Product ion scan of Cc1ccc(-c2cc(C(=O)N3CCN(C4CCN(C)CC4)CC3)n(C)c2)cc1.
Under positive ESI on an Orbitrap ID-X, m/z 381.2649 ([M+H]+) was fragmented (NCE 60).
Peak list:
198.0913,100[C13H12NO+] 170.0964,34[C12H12N+] 98.0961,90[C6H12N+] 96.0804,4[C6H10N+] 70.0648,31[C4H8N+] 55.0540,27[C4H7+] 44.0493,5[C2H6N+] 42.0337,3[C2H4N+]
